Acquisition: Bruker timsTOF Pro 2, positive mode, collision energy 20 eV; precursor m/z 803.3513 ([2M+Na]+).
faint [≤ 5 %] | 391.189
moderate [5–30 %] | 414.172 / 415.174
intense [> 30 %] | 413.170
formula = C21H22N6O2
precursor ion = C42H44N12NaO4+
fragments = 413.170 C21H22N6NaO2+
